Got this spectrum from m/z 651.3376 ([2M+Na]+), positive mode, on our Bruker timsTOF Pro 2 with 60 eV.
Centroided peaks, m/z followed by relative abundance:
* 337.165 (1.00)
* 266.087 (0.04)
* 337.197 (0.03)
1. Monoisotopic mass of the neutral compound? 314.1743
2. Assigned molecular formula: C17H22N4O2
3. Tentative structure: CCc1noc(-c2ccc(CCNC(=O)N3CCCC3)cc2)n1
